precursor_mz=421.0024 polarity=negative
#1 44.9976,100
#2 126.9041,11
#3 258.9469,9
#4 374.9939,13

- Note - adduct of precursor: [M+HCOO]-
- Which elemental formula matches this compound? C11H13IN4O3
- What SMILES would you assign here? Nc1ncnc2c1c(I)cn2C1CC(O)C(CO)O1
- MS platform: Orbitrap ID-X
- CE: merged NCE 15/20/60
